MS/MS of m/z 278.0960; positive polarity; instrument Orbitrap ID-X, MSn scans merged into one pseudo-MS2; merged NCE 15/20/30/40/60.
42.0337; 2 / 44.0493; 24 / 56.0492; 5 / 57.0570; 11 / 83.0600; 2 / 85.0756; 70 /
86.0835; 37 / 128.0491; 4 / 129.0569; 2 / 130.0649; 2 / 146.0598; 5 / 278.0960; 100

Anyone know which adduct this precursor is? [M+H]+. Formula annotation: C13H15N3O2S. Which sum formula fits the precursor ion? C13H16N3O2S+. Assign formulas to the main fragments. 86.0835 C4H10N2+, 85.0756 C4H9N2+, 57.0570 C3H7N+, 56.0492 C3H6N+, 44.0493 C2H6N+. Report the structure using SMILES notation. O=S(=O)(c1cccc2ncccc12)N1CCNCC1.
